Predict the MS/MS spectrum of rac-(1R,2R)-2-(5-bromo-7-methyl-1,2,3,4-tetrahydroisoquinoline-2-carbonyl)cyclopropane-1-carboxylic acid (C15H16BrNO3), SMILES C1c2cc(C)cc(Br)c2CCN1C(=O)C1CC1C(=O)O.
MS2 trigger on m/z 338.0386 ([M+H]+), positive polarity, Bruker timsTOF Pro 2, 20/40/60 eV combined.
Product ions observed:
115.055 178
118.078 28
128.062 39
129.071 201
130.078 423
144.081 78
145.088 48
158.061 51
172.077 30
173.084 208
196.112 40
196.997 56
208.997 65
224.008 76
226.023 49
240.103 30
241.111 546
320.028 999
338.039 329
CCS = 172.0
